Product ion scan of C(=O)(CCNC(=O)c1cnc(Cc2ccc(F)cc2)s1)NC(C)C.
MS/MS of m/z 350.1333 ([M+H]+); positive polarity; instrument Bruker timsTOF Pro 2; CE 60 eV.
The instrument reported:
83.029 = 2; 98.006 = 8; 109.046 = 100; 124.994 = 5; 153.013 = 4; 192.028 = 18; 220.023 = 4
